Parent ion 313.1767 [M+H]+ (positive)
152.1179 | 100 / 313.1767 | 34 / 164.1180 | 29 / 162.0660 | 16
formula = C16H20N6O
smiles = COc1ccc2[nH]c(CN3CCC(c4ncc[nH]4)CC3)nc2n1
instrument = Orbitrap ID-X
collision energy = NCE 20%
